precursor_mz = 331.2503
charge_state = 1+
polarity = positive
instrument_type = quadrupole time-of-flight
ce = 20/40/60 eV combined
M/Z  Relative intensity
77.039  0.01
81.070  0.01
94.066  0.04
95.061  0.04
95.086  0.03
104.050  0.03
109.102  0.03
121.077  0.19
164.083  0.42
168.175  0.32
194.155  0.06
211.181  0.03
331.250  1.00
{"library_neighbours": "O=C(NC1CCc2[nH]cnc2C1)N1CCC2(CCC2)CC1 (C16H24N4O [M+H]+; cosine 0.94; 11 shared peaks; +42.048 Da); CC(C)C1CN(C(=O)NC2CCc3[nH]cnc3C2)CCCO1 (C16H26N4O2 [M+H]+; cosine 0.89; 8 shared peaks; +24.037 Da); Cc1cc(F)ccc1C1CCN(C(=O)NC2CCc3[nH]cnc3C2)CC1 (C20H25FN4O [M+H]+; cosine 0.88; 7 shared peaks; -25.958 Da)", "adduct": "[M+H]+", "candidate_formulas": "C18H35ClN2O (-2.3 ppm), C19H30N4O (+3.2 ppm), C16H34N4OS (-7.0 ppm); 10 CHNOPSFCl formulas within 10 ppm", "formula": "C19H30N4O", "fragments": "194.155 C12H20NO+, 168.175 C11H22N+, 164.083 C8H10N3O+, 121.077 C7H9N2+, 94.066 C6H8N+", "smiles": "O=C(NC1CCc2[nH]cnc2C1)N1CCCC2(CCCCC2)CC1", "name": "N-(4,5,6,7-tetrahydro-1H-1,3-benzodiazol-5-yl)-9-azaspiro[5.6]dodecane-9-carboxamide"}
